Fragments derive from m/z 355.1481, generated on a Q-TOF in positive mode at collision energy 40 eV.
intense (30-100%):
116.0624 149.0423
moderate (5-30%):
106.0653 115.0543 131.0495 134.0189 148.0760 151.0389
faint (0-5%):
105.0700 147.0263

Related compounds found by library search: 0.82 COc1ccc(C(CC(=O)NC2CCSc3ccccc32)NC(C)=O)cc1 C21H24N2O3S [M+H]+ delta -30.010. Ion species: [M+H]+. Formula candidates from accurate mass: C16H25ClF2O4 (-0.3 ppm), C20H22N2O2S (+1.8 ppm), C10H23N6O6P (-2.4 ppm); 80 CHNOPSFCl formulas within 10 ppm. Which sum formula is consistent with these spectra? C20H22N2O2S. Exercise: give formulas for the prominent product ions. 149.0423 C9H9S+; 148.0760 C9H10NO+; 134.0189 C8H6S+; 131.0495 C9H7O+; 116.0624 C9H8+; 115.0543 C9H7+; 106.0653 C7H8N+. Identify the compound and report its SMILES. CC(=O)NC(CC(=O)NC1CCSc2ccccc21)c1ccccc1.
